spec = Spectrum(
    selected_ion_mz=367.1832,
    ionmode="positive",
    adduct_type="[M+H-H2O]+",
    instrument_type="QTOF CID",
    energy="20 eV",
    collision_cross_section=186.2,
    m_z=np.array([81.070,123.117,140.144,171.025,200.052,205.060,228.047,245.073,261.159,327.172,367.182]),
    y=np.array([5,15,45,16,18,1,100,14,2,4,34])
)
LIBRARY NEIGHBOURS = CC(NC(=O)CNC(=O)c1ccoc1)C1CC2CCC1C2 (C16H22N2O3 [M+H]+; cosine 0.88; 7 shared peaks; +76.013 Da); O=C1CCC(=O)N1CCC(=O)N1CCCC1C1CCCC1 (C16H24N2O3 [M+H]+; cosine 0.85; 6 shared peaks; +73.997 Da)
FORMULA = C19H26F2N2O4
FRAGMENTS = 327.172 C19H23N2O3+; 245.073 C10H11F2N2O3+; 228.047 C10H8F2NO3+; 200.052 C9H8F2NO2+; 171.025 C8H5F2O2+; 140.144 C9H18N+; 123.117 C9H15+; 81.070 C6H9+
GROUPS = amide; alcohol; benzene ring
SMILES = CC(O)(CNC(=O)CNC(=O)c1ccccc1OC(F)F)C1CCCCC1
NAME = N-(2-cyclohexyl-2-hydroxypropyl)-2-{[2-(difluoromethoxy)phenyl]formamido}acetamide
